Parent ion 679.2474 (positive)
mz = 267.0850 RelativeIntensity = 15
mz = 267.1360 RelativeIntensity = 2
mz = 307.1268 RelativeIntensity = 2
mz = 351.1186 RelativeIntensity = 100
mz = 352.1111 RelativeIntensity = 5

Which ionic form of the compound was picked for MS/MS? [2M+Na]+. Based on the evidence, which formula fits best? C15H16N6O3. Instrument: Bruker timsTOF Pro 2. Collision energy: 60 eV. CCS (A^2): 258.3.
